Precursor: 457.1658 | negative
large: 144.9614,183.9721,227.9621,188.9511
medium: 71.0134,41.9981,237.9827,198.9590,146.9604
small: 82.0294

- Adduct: [M-H]-
- State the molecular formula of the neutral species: C22H32Cl2N2O4
- Fragment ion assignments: 227.9621 C9H4Cl2NO2-; 183.9721 C8H4Cl2N-; 144.9614 C6H3Cl2-
- What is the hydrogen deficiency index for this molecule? 7
- Class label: Organic acids and derivatives > Carboxylic acids and derivatives > Amino acids, peptides, and analogues
- Known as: Lorglumide
- Tentative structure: CCCCCN(CCCCC)C(=O)C(CCC(=O)O)NC(=O)c1ccc(Cl)c(Cl)c1
- Which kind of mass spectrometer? Orbitrap ID-X
- Energy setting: NCE 60%
